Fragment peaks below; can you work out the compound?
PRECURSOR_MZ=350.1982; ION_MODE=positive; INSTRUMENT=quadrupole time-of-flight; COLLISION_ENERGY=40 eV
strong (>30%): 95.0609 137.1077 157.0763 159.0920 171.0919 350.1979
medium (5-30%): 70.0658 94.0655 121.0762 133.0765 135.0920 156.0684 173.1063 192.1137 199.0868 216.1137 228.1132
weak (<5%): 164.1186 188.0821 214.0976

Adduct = [M+H]+
Formula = C20H23N5O
Groups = amide, benzene ring, pyrrolidine, imidazole, pyrazole
Smiles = Cn1cc(C2CCCN2C(=O)Cn2c(C3CC3)nc3ccccc32)cn1
